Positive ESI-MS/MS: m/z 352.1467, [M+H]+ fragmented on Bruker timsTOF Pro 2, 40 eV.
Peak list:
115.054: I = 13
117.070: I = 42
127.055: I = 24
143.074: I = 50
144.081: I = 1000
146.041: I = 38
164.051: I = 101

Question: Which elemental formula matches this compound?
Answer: C20H18FN3O2
Question: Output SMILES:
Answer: O=C1CC(C(=O)NCCc2c[nH]c3ccccc23)c2ccc(F)cc2N1
